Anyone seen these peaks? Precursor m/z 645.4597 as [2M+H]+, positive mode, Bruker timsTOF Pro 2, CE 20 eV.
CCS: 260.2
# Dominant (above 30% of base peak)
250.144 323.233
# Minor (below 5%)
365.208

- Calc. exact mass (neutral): 322.2256
- Formula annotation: C18H30N2O3
- Elucidated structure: COc1cc(CNC(C)(C)C)ccc1OCC(=O)NC(C)(C)C
- Structure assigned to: N-tert-butyl-2-{4-[(tert-butylamino)methyl]-2-methoxyphenoxy}acetamide
